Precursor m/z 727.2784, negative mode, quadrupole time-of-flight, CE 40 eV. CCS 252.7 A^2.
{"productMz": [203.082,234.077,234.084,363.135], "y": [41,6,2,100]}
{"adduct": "[2M-H]-", "formula": "C21H20N2O4", "fragments": "363.135 C21H19N2O4-, 234.077 C12H12NO4-, 203.082 C11H11N2O2-", "groups": "carboxylic acid; amide; benzene ring; indole", "smiles": "O=C(O)C(Cc1c[nH]c2ccccc12)NC(=O)C1CCOc2ccccc21"}
